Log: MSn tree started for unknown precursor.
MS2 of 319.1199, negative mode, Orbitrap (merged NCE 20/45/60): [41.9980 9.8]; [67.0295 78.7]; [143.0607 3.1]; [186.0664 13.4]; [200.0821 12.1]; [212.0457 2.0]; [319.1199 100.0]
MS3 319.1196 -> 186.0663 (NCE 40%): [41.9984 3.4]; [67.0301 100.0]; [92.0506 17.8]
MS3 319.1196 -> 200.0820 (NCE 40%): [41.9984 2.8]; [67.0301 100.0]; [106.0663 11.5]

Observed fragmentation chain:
C18H15N4O2- -(C8H7NO)-> C10H8N3O-
C18H15N4O2- -(C7H5NO)-> C11H10N3O-
1. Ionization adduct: [M-H]-
2. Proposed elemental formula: C18H16N4O2
3. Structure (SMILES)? Cc1ccc(NC(=O)c2[nH]cnc2C(=O)Nc2ccccc2)cc1
